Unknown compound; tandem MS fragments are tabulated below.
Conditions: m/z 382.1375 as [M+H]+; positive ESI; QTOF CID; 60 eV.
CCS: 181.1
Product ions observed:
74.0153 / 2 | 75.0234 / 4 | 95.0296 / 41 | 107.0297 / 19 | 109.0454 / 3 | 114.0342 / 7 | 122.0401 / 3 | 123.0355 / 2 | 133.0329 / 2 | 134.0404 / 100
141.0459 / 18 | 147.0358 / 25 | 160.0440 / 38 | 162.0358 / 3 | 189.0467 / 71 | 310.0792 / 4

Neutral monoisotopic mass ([M+H]+): 382.1375 - 1.0073 = 381.1302 Da
Formula: C21H17F2N3O2, +3.5 ppm, RDBE 14 (one of 114 candidates at 10 ppm).
Assign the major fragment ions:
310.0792 C17H10F2N3O+, loss of C4H8O
134.0404 C8H5FN+, loss of C13H13FN2O2
114.0342 C8H4N+, loss of C13H14F2N2O2
107.0297 C7H4F+, loss of C14H14FN3O2
95.0296 C6H4F+, loss of C15H14FN3O2
What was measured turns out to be O=C(c1nn(-c2ccc(F)cc2)ccc1=O)N(c1ccc(F)cc1)C1CCC1, i.e. C21H17F2N3O2.
